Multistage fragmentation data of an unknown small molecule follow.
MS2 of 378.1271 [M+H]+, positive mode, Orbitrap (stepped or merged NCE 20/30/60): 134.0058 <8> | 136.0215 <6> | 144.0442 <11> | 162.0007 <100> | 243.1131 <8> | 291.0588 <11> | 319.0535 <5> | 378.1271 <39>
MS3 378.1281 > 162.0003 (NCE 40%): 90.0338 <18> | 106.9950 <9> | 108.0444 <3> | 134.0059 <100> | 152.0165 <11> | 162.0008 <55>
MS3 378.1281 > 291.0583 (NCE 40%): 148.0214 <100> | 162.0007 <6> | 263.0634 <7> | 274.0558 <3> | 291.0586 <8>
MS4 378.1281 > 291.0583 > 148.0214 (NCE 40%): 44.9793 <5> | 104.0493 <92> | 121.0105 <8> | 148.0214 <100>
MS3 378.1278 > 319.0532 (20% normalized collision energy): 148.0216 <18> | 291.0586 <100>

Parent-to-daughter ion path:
C21H20N3O2S+ -(C13H16N2O)-> C8H4NOS+
C21H20N3O2S+ -(C4H9NO)-> C17H11N2OS+
C21H20N3O2S+ -(C3H9N)-> C18H11N2O2S+
{"formula": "C21H19N3O2S", "smiles": "CC(C)NC(=O)Cn1cc(C(=O)c2cc3cccnc3s2)c2ccccc21"}
